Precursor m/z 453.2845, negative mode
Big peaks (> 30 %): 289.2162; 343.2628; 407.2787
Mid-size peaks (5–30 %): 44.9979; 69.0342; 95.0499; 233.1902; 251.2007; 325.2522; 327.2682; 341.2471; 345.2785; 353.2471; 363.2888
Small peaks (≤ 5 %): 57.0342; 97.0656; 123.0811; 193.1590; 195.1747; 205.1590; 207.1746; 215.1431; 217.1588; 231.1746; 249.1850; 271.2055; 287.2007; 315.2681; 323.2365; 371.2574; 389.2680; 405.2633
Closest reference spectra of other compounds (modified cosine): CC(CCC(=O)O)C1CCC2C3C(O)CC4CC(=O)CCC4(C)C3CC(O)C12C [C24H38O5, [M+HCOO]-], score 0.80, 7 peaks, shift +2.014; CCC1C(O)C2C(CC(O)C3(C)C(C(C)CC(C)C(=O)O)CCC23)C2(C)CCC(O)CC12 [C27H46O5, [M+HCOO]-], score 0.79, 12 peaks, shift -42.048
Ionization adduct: [M+HCOO]-
Candidate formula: C24H40O5
npclassifier: Terpenoids > Steroids > Cholane steroids
Report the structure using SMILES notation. C1(O)CCC2(C)C(C1)CC(O)C1C2CC(O)C2(C)C(C(C)CCC(=O)O)CCC12
Identity: cholic acid
Which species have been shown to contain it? Homo sapiens, Caenorhabditis elegans
Instrument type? Orbitrap ID-X
Which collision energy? NCE 60%
